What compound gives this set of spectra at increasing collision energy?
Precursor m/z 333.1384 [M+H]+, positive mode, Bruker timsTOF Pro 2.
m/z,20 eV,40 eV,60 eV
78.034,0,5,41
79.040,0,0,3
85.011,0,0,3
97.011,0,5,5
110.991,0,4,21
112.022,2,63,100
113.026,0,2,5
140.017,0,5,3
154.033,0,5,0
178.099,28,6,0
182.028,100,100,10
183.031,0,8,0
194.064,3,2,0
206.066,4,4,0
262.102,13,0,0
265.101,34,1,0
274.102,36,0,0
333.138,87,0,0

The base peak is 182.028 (C8H8NO2S+) when the collision energy is low and 112.022 (C5H6NS+) when it is high.
FRAGMENTS	274.102 C14H16N3OS+, 265.101 C13H17N2O2S+, 262.102 C13H16N3OS+, 182.028 C8H8NO2S+, 178.099 C9H12N3O+, 112.022 C5H6NS+, 110.991 C5H3OS+, 78.034 C5H4N+
FORMULA	C16H20N4O2S
SMILES	CC(=O)NCc1ccc(C(=O)N2CCCC(n3cccn3)C2)s1
